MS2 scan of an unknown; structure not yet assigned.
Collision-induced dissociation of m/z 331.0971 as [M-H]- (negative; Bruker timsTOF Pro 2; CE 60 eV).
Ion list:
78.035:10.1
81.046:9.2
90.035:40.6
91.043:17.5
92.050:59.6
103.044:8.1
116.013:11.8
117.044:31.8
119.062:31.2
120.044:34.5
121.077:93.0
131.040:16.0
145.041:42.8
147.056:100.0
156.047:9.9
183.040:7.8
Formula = C16H17ClN4O2
Name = N-[4-chloro-3-(methylcarbamoyl)phenyl]-1-(cyclopropylmethyl)-1H-pyrazole-4-carboxamide
Smiles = CNC(=O)c1cc(NC(=O)c2cnn(CC3CC3)c2)ccc1Cl
